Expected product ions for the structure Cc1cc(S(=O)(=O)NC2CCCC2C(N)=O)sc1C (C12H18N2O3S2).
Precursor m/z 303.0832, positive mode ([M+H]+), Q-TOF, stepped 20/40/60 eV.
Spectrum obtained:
67.055;2 [C5H7+]
95.050;5 [C6H7O+]
99.027;14 [C5H7S+]
111.027;9 [C6H7S+]
127.022;33
129.037;3
174.989;100 [C6H7O2S2+]
191.049;4 [C6H11N2O3S+]
222.096;6
286.057;25 [C12H16NO3S2+]
